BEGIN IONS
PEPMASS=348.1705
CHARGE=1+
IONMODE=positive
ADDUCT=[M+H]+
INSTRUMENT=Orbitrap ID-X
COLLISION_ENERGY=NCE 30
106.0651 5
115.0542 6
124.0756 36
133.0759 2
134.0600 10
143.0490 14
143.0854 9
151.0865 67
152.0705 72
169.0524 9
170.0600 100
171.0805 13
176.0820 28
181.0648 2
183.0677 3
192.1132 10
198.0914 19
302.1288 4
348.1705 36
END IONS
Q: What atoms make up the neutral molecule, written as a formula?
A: C21H21N3O2
Q: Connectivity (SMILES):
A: CCOc1ccc2ccccc2c1C=NNC(=O)c1ccc(CC)cn1
